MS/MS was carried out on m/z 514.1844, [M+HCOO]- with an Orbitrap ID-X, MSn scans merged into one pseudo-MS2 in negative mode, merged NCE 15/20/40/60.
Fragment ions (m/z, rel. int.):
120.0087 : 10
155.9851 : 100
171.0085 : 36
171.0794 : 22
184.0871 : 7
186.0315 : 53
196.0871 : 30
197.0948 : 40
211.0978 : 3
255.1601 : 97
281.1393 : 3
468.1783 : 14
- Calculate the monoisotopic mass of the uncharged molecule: 469.1881
- What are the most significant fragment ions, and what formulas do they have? 468.1783 C24H27ClN5O3-; 196.0871 C12H10N3-; 184.0871 C11H10N3-; 171.0794 C10H9N3-
- Neutral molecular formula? C24H28ClN5O3
- Proposed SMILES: COc1cc(OC)c(NC(=O)Nc2ccc3nc(N4CCN(C)CC4)cc(C)c3c2)cc1Cl
- Can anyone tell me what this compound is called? 1-(5-chloro-2,4-dimethoxyphenyl)-3-[4-methyl-2-(4-methylpiperazin-1-yl)quinolin-6-yl]urea
